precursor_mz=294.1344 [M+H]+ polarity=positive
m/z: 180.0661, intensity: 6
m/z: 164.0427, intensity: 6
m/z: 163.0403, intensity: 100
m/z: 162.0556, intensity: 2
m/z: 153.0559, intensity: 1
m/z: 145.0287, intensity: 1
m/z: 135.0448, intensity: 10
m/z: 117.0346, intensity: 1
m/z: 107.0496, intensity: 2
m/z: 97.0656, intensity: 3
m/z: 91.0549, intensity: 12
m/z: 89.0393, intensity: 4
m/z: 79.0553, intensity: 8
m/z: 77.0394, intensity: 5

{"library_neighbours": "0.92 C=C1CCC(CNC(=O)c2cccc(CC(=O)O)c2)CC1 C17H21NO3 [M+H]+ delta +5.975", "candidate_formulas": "C8H19N7O3S (+0.4 ppm), C15H19NO5 (+2.7 ppm), C13H24FNOS2 (-4.1 ppm), C14H20N3O2P (-7.5 ppm), C8H16FN7O4 (+8.0 ppm); 23 CHNOPSFCl formulas within 10 ppm", "formula": "C15H19NO5", "diagnostic_ions": "91.0549 = benzyl/tropylium; 77.0394 = phenyl", "smiles": "O=C(O)Cc1ccc(C(=O)NC2(CCO)CCOC2)cc1", "instrument": "Bruker timsTOF Pro 2", "collision_energy": "40 eV", "ccs": "170.8"}
